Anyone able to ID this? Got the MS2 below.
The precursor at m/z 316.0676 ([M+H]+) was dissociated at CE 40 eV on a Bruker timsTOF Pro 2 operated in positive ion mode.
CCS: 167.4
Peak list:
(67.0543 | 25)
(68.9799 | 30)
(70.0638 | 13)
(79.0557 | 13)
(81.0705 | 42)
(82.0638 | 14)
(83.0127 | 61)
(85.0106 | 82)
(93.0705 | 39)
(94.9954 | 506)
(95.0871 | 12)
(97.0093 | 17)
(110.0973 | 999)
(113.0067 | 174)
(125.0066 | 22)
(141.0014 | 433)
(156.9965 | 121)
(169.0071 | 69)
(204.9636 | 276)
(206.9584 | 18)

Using [M+H]+, the arithmetic 316.0676 - 1.0073 gives 315.0603 Da for M.
Exam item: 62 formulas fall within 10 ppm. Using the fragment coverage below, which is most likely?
C12H15FN3O2PS -1.1 ppm, 100%
C13H17NO4S2 +1.3 ppm, 97%
C13H15ClFN3OS -1.6 ppm, 99%
C8H12F3N5O3S -3.1 ppm, 99%
C9H16F2N3O3PS -4.7 ppm, 100%
Tie-break: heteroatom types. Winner C13H17NO4S2 (+1.3 ppm, RDBE 6); runner-up C12H15FN3O2PS needs more element kinds.
Working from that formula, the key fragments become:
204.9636 C6H5O4S2+, loss of C7H13N
141.0014 C6H5O2S+, loss of C7H13NO2S
113.0067 C5H5OS+, loss of C8H13NO3S
110.0973 C7H12N+, loss of C6H6O4S2
94.9954 C5H3S+, loss of C8H15NO4S
93.0705 C7H9+, loss of C6H9NO4S2
85.0106 C4H5S+, loss of C9H13NO4S
81.0705 C6H9+, loss of C7H9NO4S2
Final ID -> Cc1cc(S(=O)(=O)N2CC3CCCC3C2)sc1C(=O)O | C13H17NO4S2
